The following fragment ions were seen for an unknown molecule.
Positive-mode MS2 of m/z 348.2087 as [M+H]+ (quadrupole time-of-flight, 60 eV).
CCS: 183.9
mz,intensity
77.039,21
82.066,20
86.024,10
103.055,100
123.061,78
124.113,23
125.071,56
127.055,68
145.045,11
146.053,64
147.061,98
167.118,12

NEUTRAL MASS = 347.2009
PRECURSOR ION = C19H27FN3O2+
FRAGMENTS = 147.061 C10H8F+, 146.053 C10H7F+, 127.055 C10H7+, 123.061 C8H8F+, 103.055 C8H7+
FORMULA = C19H26FN3O2
NAME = N-(1-cyclopropyl-5-methylpyrrolidin-3-yl)-2-(3-fluorophenyl)-4-hydroxypyrrolidine-1-carboxamide
SMILES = CC1CC(NC(=O)N2CC(O)CC2c2cccc(F)c2)CN1C1CC1
